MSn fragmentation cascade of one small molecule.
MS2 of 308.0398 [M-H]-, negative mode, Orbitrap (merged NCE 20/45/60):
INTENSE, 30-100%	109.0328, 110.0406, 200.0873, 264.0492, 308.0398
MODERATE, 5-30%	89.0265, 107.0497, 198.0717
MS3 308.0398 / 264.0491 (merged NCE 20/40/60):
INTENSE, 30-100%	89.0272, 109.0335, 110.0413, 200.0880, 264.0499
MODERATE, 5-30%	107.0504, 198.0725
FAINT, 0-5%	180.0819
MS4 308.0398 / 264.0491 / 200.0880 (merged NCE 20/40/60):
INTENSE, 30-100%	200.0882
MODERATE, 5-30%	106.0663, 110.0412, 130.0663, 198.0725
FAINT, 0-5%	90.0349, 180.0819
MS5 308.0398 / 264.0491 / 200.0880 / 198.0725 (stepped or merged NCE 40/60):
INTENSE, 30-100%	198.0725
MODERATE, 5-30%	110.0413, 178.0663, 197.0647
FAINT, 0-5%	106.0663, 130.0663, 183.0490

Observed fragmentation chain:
C14H11FNO4S-, minus CO2 gives C13H11FNO2S-
FORMULA: C14H12FNO4S
SMILES: Cc1cccc(S(=O)(=O)Nc2ccc(C(=O)O)c(F)c2)c1
